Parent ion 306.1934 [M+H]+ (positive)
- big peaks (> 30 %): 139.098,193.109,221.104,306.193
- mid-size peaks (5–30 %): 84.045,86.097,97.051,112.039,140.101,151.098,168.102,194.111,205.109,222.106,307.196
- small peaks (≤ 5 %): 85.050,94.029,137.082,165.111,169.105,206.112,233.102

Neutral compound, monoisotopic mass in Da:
305.1852
Formulas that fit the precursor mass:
C15H23N5O2 (+3.1 ppm), C10H24ClN9 (+5.9 ppm), C12H27N5O2S (-7.9 ppm); 11 CHNOPSFCl formulas within 10 ppm
Formula:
C15H23N5O2
Which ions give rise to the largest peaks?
221.104 C10H13N4O2+; 193.109 C9H13N4O+; 139.098 C6H11N4+
Neutral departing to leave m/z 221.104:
C5H11N
RDB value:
7
Identified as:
4-{6-methyl-4H,5H,6H,7H-[1,2,4]triazolo[1,5-a]pyrimidine-4-carbonyl}-1-(2-methylpropyl)pyrrolidin-2-one
Report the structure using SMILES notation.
C1C(C(=O)N2CC(C)Cn3ncnc32)CC(=O)N1CC(C)C
Instrument:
Bruker timsTOF Pro 2
Collision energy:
stepped 20/40/60 eV
CCS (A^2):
178.5
